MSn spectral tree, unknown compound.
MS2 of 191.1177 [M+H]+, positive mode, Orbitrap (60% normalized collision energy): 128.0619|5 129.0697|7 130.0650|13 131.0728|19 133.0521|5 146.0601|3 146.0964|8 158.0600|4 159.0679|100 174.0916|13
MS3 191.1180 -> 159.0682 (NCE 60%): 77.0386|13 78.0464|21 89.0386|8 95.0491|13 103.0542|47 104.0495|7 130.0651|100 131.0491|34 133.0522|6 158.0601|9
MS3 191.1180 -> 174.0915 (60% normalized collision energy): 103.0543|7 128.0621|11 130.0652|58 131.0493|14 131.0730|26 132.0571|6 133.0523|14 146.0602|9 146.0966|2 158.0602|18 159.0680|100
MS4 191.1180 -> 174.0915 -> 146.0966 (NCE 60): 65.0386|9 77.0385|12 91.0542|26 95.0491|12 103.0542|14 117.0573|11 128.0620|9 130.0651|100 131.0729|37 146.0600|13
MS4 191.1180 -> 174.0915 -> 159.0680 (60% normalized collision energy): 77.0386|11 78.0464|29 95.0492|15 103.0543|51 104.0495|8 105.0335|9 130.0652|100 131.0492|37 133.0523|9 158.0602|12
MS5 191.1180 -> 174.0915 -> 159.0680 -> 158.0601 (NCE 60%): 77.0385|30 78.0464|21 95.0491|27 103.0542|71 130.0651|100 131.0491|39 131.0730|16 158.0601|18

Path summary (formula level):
C11H15N2O+ -(CH6N)-> C10H9NO+
C11H15N2O+ -(H3N)-> C11H12NO+ -(CO)-> C10H12N+
C11H15N2O+ -(H3N)-> C11H12NO+ -(CH3)-> C10H9NO+ -(H)-> C10H8NO+
FORMULA: C11H14N2O
SMILES: Cc1[nH]c2ccc(O)cc2c1CCN
NAME: 2-Methyl-5-hydroxytryptamine
